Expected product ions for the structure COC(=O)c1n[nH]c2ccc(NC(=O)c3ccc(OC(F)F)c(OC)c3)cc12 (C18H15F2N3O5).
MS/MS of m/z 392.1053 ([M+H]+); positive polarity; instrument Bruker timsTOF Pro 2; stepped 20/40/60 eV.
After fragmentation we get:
77.0386 44
104.0260 35
105.0336 45
119.0131 236
123.0447 58
133.0304 65
151.0396 369
153.0369 34
161.0350 30
173.0412 27
178.0418 43
201.0365 293
236.0462 65
256.0524 107
284.0835 45
286.0622 35
292.0722 28
312.0781 59
360.0796 999
392.1049 61
